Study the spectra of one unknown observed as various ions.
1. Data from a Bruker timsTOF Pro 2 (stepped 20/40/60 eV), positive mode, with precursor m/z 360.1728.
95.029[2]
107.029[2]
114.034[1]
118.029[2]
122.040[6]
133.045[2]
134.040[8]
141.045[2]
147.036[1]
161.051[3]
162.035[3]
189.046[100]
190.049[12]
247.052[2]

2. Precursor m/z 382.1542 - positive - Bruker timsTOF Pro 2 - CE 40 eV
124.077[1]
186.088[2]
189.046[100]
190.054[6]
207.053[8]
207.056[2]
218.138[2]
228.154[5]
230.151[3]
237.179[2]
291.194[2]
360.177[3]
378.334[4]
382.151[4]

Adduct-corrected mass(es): 359.1655 from 360.1728 as [M+H]+, 359.1650 from 382.1542 as [M+Na]+.
Neutral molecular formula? C19H22FN3O3. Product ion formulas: from the [M+Na]+ precursor, 207.053 C11H8N2NaO+; 190.054 C10H7FN2O+; 189.046 C10H6FN2O+. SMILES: c1(-n2cc(C(=O)OCC(=O)NC3CCCCCC3)cn2)ccccc1F.
